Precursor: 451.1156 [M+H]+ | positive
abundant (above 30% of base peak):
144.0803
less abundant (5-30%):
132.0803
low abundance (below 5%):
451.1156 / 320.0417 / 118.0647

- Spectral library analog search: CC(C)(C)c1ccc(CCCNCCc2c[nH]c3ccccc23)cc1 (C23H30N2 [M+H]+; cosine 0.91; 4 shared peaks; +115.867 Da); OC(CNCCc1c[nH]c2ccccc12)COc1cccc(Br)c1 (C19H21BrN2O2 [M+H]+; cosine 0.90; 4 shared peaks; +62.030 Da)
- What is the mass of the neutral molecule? 450.1083
- What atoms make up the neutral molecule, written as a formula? C21H23FN2O4S2
- Give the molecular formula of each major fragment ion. 144.0803 C10H10N+, 132.0803 C9H10N+
- Which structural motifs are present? sulfone; secondary amine; benzene ring; indole; aryl fluoride
- Write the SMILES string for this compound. Cc1cc(S(=O)(=O)C2CS(=O)(=O)CC2NCCc2c[nH]c3ccccc23)ccc1F
- Instrument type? Orbitrap ID-X
- Which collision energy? NCE 20%
